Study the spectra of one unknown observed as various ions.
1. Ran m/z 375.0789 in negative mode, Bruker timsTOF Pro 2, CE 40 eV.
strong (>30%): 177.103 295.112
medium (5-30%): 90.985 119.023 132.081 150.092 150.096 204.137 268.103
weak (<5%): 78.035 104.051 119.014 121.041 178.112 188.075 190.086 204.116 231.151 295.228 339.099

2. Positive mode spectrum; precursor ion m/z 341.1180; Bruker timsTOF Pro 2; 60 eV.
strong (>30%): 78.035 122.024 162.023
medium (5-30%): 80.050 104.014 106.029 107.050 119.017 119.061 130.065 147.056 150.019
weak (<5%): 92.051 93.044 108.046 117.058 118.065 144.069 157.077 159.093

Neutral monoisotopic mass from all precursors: 340.1095 from 375.0789 as [M+Cl]-; 340.1107 from 341.1180 as [M+H]+.
formula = C15H20N2O5S
fragments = from the [M+H]+ precursor, 162.023 C5H8NO3S+, 122.024 C6H4NO2+, 119.017 C4H7O2S+, 106.029 C6H4NO+, 78.035 C5H4N+
smiles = CCCCN(C(=O)c1ccc(C(=O)O)nc1)C1CCS(=O)(=O)C1
